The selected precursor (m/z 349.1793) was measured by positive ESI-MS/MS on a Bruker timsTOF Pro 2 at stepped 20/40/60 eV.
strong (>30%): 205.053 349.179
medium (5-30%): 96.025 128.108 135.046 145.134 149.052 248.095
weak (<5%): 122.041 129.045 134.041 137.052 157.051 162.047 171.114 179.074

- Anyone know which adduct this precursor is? [M+H]+
- neutral_monoisotopic_mass: 348.1710
- Best-fit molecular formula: C16H21FN6O2
- Please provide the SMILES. CC1CN(CCNC(=O)Nc2ccn(-c3ncccc3F)n2)CCO1
- Name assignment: 3-[1-(3-fluoropyridin-2-yl)-1H-pyrazol-3-yl]-1-[2-(2-methylmorpholin-4-yl)ethyl]urea
